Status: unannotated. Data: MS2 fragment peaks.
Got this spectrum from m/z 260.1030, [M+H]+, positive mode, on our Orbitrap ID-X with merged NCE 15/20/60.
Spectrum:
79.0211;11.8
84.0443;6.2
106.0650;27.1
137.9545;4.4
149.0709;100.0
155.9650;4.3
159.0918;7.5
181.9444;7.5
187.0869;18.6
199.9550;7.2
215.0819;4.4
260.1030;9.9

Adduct [M+H]+ -> M = 260.1030 - 1.0073 = 259.0957 Da
Considering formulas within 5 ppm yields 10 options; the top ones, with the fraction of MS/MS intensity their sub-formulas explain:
C13H13N3O3 +0.1 ppm, 82%
C6H19ClN5O2P -3.0 ppm, 56%
C8H14ClN7O +3.4 ppm, 76%
C7H14N7O2P +4.1 ppm, 80%
C10H14FN3O4 -4.3 ppm, 67%
m/z 215.0819 is explained by C13H13N3O3 as C12H11N2O2+; no subformula of C7H14N7O2P matches it.
Fragment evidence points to C13H13N3O3; deviation +0.1 ppm, 9 rings plus double bonds.
The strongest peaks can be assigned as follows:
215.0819 C12H11N2O2+, loss of formamide (or NH3 + CO) (CH3NO)
187.0869 C11H11N2O+, loss of C2H3NO2
159.0918 C10H11N2+, loss of C3H3NO3
149.0709 C8H9N2O+, loss of C5H5NO2
106.0650 C7H8N+, loss of C6H6N2O3
84.0443 C4H6NO+, loss of C9H8N2O2
Explained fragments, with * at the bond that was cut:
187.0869 *CCC(*)N1Cc2c(N)cccc2C1=O
149.0709 *N1Cc2c(N)cccc2C1=O
106.0650 *Cc1c(*)cccc1N
The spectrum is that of Lenalidomide, C13H13N3O3, SMILES Nc1cccc2c1CN(C1CCC(=O)NC1=O)C2=O.
What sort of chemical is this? Isoindolines
